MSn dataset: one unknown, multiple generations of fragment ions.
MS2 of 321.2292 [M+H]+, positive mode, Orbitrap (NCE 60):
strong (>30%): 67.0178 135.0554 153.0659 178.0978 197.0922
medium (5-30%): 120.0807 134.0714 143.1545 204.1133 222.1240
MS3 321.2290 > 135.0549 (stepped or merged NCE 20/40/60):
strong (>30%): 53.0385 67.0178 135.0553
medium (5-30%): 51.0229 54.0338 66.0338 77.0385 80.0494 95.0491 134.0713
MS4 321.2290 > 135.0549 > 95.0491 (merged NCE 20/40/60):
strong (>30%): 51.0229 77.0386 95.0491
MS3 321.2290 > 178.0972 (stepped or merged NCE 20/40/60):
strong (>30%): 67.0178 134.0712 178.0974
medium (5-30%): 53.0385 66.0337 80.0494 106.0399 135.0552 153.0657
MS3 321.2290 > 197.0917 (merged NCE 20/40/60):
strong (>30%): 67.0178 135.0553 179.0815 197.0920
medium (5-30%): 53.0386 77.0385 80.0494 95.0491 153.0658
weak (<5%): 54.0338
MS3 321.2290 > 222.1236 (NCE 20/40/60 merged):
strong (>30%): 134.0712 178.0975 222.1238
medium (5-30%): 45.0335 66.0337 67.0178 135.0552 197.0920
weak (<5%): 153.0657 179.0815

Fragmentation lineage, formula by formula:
C17H29N4O2+ -(C10H22N2O)-> C7H7N2O+ -(CN2)-> C6H7O+
C17H29N4O2+ -(C8H17NO)-> C9H12N3O+
C17H29N4O2+ -(C6H13N)-> C11H16N3O2+
formula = C17H28N4O2
smiles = CC(C)CN1CCN(C(=O)c2n[nH]c3c2CC(C)OC3C)CC1
